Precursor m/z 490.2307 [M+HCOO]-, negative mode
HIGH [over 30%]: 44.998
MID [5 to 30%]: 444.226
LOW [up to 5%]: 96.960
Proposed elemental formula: C22H31N5O5. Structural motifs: amide; methoxy; tertiary amine; benzene ring; piperidine; morpholine. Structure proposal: COc1ccc(-c2noc(N3CCC(C(=O)NCCN4CCOCC4)CC3)n2)cc1OC. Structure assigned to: 1-[3-(3,4-DIMETHOXYPHENYL)-1,2,4-OXADIAZOL-5-YL]-N-[2-(MORPHOLIN-4-YL)ETHYL]PIPERIDINE-4-CARBOXAMIDE. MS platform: Orbitrap ID-X. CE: 20% (normalized).
